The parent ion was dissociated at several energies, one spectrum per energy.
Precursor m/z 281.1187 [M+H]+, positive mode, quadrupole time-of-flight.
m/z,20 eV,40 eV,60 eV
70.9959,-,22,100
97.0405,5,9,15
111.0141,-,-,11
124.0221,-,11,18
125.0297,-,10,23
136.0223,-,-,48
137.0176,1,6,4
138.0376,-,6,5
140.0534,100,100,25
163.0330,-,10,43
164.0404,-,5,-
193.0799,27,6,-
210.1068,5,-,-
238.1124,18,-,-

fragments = 238.1124 C10H16N5S+; 140.0534 C7H10NS+; 125.0297 C6H7NS+; 124.0221 C6H6NS+; 111.0141 C5H5NS+
formula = C11H16N6OS
smiles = CCCc1nc(Cn2cc(CNC(N)=O)nn2)cs1
